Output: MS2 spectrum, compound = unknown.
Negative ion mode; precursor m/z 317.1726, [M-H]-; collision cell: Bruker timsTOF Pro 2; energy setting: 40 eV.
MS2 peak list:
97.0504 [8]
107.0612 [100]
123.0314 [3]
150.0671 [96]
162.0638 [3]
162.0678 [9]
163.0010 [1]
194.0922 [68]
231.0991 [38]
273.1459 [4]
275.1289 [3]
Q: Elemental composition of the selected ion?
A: C15H21N6O2-
Q: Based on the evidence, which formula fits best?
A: C15H22N6O2
Q: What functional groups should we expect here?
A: amide, pyrazole
Q: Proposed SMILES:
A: CC1Cc2c(C(=O)NCc3nncn3C(C)C)n[nH]c2C(C)O1
